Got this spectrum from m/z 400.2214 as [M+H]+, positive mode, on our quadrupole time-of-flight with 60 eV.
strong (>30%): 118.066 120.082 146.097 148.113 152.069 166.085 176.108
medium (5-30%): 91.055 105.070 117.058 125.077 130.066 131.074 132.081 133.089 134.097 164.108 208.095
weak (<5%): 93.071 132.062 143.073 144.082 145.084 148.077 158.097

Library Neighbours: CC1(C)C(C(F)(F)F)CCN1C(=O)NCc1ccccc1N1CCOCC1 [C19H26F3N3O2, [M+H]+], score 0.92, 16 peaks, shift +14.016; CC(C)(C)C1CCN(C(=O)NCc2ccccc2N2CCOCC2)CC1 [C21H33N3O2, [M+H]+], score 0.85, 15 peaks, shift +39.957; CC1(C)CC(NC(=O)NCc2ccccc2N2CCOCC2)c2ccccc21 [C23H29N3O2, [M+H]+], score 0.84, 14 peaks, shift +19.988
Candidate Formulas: C20H28F3N3O2 (+1.9 ppm), C12H30ClN9O4 (+8.0 ppm), C19H36ClF2NOS (-8.3 ppm), C21H34ClNO4 (-8.8 ppm); 64 CHNOPSFCl formulas within 10 ppm
Formula: C20H28F3N3O2
Diagnostic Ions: 91.055 = benzyl/tropylium
Smiles: CC1(C)CN(C(=O)NCc2ccccc2N2CCOCC2)CCC1C(F)(F)F
Name: 3,3-dimethyl-N-{[2-(morpholin-4-yl)phenyl]methyl}-4-(trifluoromethyl)piperidine-1-carboxamide
